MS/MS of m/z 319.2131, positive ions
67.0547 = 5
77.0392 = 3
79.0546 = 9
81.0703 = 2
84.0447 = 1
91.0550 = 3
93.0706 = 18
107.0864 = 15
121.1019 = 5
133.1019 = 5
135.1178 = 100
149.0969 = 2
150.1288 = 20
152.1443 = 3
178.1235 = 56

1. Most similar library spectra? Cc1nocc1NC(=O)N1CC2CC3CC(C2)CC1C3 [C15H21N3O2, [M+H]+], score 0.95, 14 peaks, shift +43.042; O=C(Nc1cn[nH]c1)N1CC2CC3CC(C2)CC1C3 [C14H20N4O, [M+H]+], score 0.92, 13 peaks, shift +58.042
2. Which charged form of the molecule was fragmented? [M+H]+
3. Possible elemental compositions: C17H26N4O2 (+0.8 ppm), C10H26N10S (-1.4 ppm), C12H27ClN8 (+3.5 ppm); 14 CHNOPSFCl formulas within 10 ppm
4. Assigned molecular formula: C17H26N4O2
5. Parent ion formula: C17H27N4O2+
6. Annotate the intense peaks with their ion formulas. 178.1235 C11H16NO+, 150.1288 C10H16N+, 135.1178 C10H15+, 107.0864 C8H11+, 93.0706 C7H9+
7. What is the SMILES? CCC(NC(=O)N1CC2CC3CC(C2)CC1C3)c1noc(C)n1
8. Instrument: Bruker timsTOF Pro 2
9. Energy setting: 40 eV
10. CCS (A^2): 178.5
